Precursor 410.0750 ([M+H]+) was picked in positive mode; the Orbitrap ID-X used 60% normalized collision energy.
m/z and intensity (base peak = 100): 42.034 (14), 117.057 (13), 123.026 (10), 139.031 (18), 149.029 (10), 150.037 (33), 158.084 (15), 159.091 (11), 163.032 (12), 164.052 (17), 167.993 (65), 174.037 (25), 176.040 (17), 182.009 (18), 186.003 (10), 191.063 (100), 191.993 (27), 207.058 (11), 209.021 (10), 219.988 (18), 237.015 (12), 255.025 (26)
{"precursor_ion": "C18H21ClN3O2S2+", "formula": "C18H20ClN3O2S2", "groups": "sulfonamide, benzene ring, thiophene, pyrazole, aryl chloride", "smiles": "C(CNS(=O)(=O)c1c(C)sc(C)c1-c1cc(C)[nH]n1)c1ccc(Cl)cc1", "name": "N-[2-(4-CHLOROPHENYL)ETHYL]-2,5-DIMETHYL-4-(3-METHYL-1H-PYRAZOL-5-YL)THIOPHENE-3-SULFONAMIDE"}
